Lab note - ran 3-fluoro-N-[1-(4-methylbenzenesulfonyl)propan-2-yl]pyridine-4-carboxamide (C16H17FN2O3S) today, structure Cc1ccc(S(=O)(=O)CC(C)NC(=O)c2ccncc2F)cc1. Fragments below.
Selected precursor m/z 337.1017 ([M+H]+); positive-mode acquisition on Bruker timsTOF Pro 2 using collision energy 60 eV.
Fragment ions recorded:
# 30-100%
91.0544; 96.0246; 97.0322; 98.0403; 111.0483; 124.0197; 124.0562
# 5-30%
69.0137; 76.0183; 78.0337; 119.0606; 133.0763; 138.0716
# 0-5%
65.0386; 71.0291
Ion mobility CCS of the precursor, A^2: 183.2
